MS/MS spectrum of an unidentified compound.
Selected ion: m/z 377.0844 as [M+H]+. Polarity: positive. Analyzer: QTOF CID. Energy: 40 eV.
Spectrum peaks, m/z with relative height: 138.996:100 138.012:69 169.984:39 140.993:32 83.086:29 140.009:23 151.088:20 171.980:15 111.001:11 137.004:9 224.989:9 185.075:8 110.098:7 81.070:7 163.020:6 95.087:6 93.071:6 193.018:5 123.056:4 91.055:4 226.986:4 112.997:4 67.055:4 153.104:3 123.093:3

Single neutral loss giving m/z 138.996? C12H15ClN2O. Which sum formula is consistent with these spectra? C17H17ClN4O2S. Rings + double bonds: 11. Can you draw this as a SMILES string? Clc1ccc(-c2nc(CSc3nnc(C4CCCCC4)o3)no2)cc1.
